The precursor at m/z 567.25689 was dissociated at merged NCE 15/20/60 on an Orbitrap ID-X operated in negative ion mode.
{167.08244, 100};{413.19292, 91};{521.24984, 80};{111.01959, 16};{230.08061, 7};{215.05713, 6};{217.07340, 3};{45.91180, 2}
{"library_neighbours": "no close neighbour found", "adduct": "[M+HCOO]-", "neutral_mass": "522.2591", "formula": "C27H34N6O5", "neutral_losses": "CH2O2 (formic acid from the adduct) to 521.24984", "groups": "amide; methoxy; carbamate; benzene ring; piperazine; pyrimidine", "smiles": "COc1cc2nc(N3CCN(C(=O)OCc4ccccc4)C(C(=O)NC(C)(C)C)C3)nc(N)c2cc1OC"}
